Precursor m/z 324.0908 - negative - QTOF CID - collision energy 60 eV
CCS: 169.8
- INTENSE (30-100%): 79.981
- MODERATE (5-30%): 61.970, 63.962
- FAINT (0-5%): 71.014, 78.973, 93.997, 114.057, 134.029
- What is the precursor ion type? [M-H]-
- Anyone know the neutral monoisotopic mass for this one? 325.0984
- What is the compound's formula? C15H19NO5S
- For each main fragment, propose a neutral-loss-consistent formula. 114.057 C5H8NO2-; 79.981 H2NO2S-; 63.962 O2S-; 61.970 NOS-
- Rings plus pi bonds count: 7
- Name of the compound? 3-[2-(2,3-dihydro-1-benzofuran-5-yl)ethanesulfonamido]cyclobutane-1-carboxylic acid
- Canonical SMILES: O=C(O)C1CC(NS(=O)(=O)CCc2ccc3c(c2)CCO3)C1
